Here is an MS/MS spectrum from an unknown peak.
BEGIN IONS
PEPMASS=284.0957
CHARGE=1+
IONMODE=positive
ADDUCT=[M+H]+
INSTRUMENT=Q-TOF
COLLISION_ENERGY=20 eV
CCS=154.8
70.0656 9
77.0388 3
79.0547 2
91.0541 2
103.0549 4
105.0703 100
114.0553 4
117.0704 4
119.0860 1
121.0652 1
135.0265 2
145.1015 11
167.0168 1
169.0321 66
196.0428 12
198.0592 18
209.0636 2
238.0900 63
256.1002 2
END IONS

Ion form [M+H]+; neutral M computed as 284.0957 - 1.0073 = 283.0884.
formula_candidates=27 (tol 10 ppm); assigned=C13H17NO4S; error=+2.1 ppm; rdbe=6
Explained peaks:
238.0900 C12H16NO2S+, loss of formic acid (or H2O + CO) (CH2O2)
198.0592 C9H12NO2S+, loss of C4H6O2
196.0428 C9H10NO2S+, loss of C4H8O2
169.0321 C8H9O2S+, loss of C5H9NO2
105.0703 C8H9+, loss of C5H9NO4S
Putative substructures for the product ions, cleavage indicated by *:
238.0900 *CN(CC=C)S(=O)(=O)c1ccccc1CC
169.0321 *S(=O)(=O)c1ccccc1CC
105.0703 *c1ccccc1CC
Pretty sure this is 2-[N-(prop-2-en-1-yl)-2-ethylbenzenesulfonamido]acetic acid, C13H17NO4S, SMILES C=CCN(CC(=O)O)S(=O)(=O)c1ccccc1CC.
